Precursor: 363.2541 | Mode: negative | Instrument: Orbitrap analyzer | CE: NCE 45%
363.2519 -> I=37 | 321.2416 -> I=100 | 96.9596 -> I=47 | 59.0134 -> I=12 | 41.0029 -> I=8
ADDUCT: [M-H]-
FORMULA: C22H36O4
FRAGMENTS: 59.0134 C2H3O2-, 41.0029 C2HO-
SMILES: C=C1CCC2C(C)(COC(C)=O)CCCC2(C)C1CCC(C)CC(=O)O
REPORTED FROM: Pinus sylvestris, Grindelia glutinosa
